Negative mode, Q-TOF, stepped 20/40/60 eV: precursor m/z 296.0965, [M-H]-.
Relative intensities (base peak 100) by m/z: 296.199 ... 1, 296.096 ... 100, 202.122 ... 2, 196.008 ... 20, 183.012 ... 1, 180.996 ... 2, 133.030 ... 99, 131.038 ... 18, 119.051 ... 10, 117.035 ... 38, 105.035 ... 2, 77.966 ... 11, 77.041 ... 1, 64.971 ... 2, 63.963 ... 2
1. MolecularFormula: C14H19NO4S
2. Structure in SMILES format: CC(C)CC(CO)NS(=O)(=O)c1cc2ccccc2o1
